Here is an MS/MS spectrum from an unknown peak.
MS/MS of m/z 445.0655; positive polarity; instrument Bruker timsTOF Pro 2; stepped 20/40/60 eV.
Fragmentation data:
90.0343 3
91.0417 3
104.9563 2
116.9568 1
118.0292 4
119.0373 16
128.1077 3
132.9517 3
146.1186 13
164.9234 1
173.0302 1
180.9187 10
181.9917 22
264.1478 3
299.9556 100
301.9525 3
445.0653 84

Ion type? [M+H]+
What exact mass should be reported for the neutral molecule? 444.0580
Assign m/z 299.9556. C11H7ClNO3S2+
What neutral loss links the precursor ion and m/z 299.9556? C7H15NO2
What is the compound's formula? C18H21ClN2O5S2
Calc. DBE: 9
Substructures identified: amide, alcohol, aniline nitrogen, sulfonamide, benzene ring, pyrrolidine, thiophene
Proposed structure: O=C(c1ccc(NS(=O)(=O)c2ccc(Cl)s2)cc1)N1CC(CO)C(CCO)C1
